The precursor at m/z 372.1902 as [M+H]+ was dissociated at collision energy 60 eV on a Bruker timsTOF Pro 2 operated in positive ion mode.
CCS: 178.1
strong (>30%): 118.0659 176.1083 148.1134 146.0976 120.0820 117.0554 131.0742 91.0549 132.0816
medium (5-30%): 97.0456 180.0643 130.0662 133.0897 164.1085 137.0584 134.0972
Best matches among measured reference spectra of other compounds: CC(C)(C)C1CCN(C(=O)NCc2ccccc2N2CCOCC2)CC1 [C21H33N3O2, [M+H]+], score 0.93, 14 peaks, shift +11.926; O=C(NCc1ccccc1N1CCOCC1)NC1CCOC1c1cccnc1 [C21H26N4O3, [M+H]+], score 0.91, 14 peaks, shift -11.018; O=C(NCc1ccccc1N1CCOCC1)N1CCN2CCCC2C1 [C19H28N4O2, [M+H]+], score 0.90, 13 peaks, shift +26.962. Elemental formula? C18H24F3N3O2. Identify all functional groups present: aniline nitrogen, urea, benzene ring, piperidine, morpholine, trifluoromethyl. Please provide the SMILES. O=C(NCc1ccccc1N1CCOCC1)N1CCCC(C(F)(F)F)C1.
